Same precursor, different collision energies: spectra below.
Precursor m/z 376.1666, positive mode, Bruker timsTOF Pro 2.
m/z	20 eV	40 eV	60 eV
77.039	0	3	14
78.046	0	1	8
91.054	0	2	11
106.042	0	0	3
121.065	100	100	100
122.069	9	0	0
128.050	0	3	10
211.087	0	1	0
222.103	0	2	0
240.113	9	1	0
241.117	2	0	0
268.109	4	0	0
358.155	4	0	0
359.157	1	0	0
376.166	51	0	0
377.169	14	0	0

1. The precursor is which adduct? [M+H]+
2. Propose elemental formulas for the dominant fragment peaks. 121.065 C8H9O+, 91.054 C7H7+, 77.039 C6H5+
3. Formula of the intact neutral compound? C22H21N3O3
4. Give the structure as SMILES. COc1ccc(CN2CCC(NC(=O)c3nccc4ccccc34)C2=O)cc1
5. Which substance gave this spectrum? N-{1-[(4-methoxyphenyl)methyl]-2-oxopyrrolidin-3-yl}isoquinoline-1-carboxamide
